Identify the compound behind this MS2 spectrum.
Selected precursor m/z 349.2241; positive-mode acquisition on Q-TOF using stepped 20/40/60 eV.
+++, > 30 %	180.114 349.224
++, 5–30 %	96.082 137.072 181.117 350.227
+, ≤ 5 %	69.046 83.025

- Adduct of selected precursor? [M+H]+
- Suggest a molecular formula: C18H28N4O3
- Structure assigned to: 2-[4-(3-methyl-1,2,4-oxadiazol-5-yl)piperidin-1-yl]-1-(octahydro-2H-1,4-benzoxazin-4-yl)ethan-1-one
- Which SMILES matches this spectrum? Cc1noc(C2CCN(CC(=O)N3CCOC4CCCCC43)CC2)n1
